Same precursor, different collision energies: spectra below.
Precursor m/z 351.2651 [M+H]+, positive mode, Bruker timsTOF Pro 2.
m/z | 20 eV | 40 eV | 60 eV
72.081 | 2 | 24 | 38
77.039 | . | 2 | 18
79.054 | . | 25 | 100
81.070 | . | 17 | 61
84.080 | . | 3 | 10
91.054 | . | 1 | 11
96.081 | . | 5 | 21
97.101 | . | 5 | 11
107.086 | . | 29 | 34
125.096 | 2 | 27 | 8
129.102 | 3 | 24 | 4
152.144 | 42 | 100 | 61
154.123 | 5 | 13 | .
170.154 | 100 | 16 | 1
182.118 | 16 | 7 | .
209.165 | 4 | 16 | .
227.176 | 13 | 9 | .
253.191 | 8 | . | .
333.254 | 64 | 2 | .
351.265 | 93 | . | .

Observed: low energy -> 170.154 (C10H20NO+) base peak; high energy -> 79.054 (C6H7+) base peak.
Fragment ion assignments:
333.254 C20H33N2O2+, 227.176 C12H23N2O2+, 209.165 C12H21N2O+, 182.118 C10H16NO2+, 170.154 C10H20NO+, 154.123 C9H16NO+, 152.144 C10H18N+, 129.102 C6H13N2O+
What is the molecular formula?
C20H34N2O3
Report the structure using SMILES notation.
CC1(C)CN(C(=O)CNC(=O)CCC2CCCC2)CC2(CCCC2)O1
